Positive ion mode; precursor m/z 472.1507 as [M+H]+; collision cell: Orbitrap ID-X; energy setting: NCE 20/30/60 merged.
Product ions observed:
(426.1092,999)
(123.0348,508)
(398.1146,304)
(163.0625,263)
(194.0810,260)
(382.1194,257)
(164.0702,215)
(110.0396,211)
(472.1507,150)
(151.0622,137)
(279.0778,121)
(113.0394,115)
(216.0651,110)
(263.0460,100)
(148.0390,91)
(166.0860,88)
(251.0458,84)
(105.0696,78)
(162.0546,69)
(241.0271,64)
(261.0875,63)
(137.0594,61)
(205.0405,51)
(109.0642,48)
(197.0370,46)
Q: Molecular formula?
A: C23H22FN3O7
Q: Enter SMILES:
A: C(Oc1cc(=O)n(-c2ccc(F)cc2)nc1C(=O)OCC)C(=O)Nc1ccc(OC)cc1OC
